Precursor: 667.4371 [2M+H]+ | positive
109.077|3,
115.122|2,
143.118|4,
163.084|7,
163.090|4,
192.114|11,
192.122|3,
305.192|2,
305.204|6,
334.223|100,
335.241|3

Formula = C17H27N5O2
Fragments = 334.223 C17H28N5O2+, 192.114 C10H14N3O+, 143.118 C7H15N2O+
Smiles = CCN1CCCN(C(=O)C2CNCC2c2cnn(C)c2C)CC1=O
Instrument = Bruker timsTOF Pro 2
Collision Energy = 20/40/60 eV combined
Ccs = 258.3
